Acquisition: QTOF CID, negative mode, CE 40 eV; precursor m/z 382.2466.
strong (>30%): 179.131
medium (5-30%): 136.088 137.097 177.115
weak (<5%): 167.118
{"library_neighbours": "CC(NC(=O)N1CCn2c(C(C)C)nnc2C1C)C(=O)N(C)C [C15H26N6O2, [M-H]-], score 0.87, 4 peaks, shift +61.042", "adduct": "[M+HCOO]-", "formula": "C17H31N5O2", "precursor_ion": "C18H32N5O4-", "smiles": "CCC(CC)(CNC(=O)N1CCn2c(C(C)C)nnc2C1C)OC"}
